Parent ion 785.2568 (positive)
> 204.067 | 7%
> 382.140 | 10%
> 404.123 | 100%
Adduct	[2M+Na]+
Neutral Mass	381.1325
Formula	C20H19N3O5
Smiles	c1cccc2c1OC(C(N)=O)CN2C(=O)CCCn1c(=O)oc2ccccc21
Instrument	Bruker timsTOF Pro 2
Collision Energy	40 eV
Ccs	269.7
